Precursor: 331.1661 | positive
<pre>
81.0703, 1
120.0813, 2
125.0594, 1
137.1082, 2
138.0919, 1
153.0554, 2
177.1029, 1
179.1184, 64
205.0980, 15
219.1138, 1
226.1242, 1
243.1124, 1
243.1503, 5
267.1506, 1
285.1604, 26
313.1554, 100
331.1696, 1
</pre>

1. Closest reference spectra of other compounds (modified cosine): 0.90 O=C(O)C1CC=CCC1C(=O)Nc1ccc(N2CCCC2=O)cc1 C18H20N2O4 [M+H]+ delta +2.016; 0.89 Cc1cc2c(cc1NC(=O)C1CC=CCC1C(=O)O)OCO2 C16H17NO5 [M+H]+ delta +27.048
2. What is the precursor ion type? [M+H]+
3. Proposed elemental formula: C18H22N2O4
4. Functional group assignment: carboxylic acid; amide; benzene ring
5. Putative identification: 6-[(3-acetamido-2,4-dimethylphenyl)carbamoyl]cyclohex-3-ene-1-carboxylic acid
6. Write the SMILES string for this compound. CC(=O)Nc1c(C)ccc(NC(=O)C2CC=CCC2C(=O)O)c1C
7. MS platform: Bruker timsTOF Pro 2
8. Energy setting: 20 eV
9. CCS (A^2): 181.5
